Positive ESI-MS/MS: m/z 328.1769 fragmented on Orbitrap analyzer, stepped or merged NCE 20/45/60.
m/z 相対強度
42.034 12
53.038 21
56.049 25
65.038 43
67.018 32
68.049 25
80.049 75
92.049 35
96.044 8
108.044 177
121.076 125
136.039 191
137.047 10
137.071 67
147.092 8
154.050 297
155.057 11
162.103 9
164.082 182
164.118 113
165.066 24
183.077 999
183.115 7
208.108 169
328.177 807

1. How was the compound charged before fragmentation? [M+H]+
2. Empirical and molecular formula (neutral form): C17H21N5O2
3. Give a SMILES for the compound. c1cccc(N2CCN(C(=O)c3c(C)c(C)nn(C)c3=O)CC2)n1
